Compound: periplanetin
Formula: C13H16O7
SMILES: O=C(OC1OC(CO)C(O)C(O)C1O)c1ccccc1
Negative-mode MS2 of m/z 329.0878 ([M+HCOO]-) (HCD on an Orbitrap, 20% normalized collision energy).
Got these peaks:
121.0292; 1.000
44.9978; 0.735
283.0810; 0.032
207.0503; 0.025
